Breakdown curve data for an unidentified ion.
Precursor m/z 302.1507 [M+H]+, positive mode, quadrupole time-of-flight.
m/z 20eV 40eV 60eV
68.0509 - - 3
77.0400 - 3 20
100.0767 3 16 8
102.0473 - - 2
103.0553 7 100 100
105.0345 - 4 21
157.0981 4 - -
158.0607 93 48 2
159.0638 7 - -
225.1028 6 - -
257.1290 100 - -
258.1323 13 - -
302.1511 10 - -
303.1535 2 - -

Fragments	257.1290 C15H17N2O2+, 158.0607 C10H8NO+, 100.0767 C5H10NO+, 77.0400 C6H5+
Formula	C16H19N3O3
Smiles	COC1CC(C(N)=O)N(Cc2ncc(-c3ccccc3)o2)C1
